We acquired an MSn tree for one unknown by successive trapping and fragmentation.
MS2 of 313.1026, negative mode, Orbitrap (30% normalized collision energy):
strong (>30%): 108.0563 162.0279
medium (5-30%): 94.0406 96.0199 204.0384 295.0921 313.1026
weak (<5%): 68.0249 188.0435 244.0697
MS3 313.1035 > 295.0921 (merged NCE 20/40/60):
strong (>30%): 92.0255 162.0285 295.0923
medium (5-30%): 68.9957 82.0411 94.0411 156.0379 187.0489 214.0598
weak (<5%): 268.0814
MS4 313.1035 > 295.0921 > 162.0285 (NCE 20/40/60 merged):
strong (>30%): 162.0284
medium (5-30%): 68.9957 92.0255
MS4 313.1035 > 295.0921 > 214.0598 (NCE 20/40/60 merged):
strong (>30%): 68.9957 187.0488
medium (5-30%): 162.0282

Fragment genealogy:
C12H12F3N6O- -(H2O)-> C12H10F3N6- -(C7H7N3)-> C5H3F3N3-
C12H12F3N6O- -(H2O)-> C12H10F3N6- -(C3H3N3)-> C9H7F3N3-
Q: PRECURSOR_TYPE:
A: [M-H]-
Q: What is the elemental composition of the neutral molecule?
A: C12H13F3N6O
Q: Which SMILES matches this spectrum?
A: FC(F)(F)c1ccnc(NCC2CCC(c3ncn[nH]3)O2)n1
